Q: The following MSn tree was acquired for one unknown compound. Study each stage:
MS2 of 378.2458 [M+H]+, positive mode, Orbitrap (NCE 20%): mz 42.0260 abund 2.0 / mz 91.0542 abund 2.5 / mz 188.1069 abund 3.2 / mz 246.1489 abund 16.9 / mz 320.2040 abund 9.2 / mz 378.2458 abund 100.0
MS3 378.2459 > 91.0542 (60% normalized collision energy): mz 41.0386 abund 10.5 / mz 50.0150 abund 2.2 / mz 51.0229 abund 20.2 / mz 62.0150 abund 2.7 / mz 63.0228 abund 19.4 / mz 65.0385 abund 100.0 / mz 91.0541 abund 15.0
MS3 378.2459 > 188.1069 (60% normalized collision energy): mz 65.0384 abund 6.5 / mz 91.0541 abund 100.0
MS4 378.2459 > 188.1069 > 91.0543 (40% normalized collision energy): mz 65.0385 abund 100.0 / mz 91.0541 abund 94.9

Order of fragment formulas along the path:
C21H36NO3Si+ -(C14H29NO3Si)-> C7H7+
C21H36NO3Si+ -(C9H22O2Si)-> C12H14NO+ -(C5H7NO)-> C7H7+
{"formula": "C21H35NO3Si", "smiles": "CC1(C)OC2CN(Cc3ccccc3)C(CO[Si](C)(C)C(C)(C)C)C2O1"}
